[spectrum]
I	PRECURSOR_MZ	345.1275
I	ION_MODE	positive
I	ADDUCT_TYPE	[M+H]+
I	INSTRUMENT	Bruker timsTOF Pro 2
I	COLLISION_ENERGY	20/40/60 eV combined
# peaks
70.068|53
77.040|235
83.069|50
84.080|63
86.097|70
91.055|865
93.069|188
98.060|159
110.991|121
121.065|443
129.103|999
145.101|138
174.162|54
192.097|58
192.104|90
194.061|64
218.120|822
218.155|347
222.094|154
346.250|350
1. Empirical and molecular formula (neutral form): C18H20N2O3S
2. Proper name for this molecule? N-(1-{4-[(cyclopropylcarbamoyl)methoxy]phenyl}ethyl)thiophene-2-carboxamide
3. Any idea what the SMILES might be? CC(NC(=O)c1cccs1)c1ccc(OCC(=O)NC2CC2)cc1
